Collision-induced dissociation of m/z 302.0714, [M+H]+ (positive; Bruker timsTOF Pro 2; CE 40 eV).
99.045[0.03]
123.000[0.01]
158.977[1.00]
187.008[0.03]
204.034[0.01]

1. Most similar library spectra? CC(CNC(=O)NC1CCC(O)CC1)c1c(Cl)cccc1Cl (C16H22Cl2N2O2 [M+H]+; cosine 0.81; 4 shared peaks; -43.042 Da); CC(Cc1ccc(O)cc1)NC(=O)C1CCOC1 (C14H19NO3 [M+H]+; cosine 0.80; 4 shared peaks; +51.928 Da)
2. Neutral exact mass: 301.0636
3. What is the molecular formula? C14H17Cl2NO2
4. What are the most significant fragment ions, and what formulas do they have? 158.977 C7H5Cl2+; 99.045 C5H7O2+
5. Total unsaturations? 6
6. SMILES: CC(Cc1c(Cl)cccc1Cl)NC(=O)C1CCOC1
